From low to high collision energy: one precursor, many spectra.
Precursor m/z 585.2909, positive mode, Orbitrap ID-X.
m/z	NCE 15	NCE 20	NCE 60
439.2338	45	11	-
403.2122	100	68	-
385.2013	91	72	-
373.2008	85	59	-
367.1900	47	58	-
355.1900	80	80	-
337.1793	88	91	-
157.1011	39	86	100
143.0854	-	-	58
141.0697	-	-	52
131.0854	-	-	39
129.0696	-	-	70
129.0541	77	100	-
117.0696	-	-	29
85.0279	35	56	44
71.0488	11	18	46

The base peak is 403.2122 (C23H31O6+) when the collision energy is low and 157.1011 (C12H13+) when it is high.
Which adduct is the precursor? [M+H]+
Product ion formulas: 439.2338 C23H35O8+, 403.2122 C23H31O6+, 385.2013 C23H29O5+, 373.2008 C22H29O5+, 367.1900 C23H27O4+, 355.1900 C22H27O4+, 157.1011 C12H13+, 143.0854 C11H11+
Formula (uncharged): C29H44O12
What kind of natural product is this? Terpenoids / Steroids
Assigned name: ouabain
Output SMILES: CC1OC(OC2CC(O)C3(CO)C4C(O)CC5(C)C(C6=CC(=O)OC6)CCC5(O)C4CCC3(O)C2)C(O)C(O)C1O
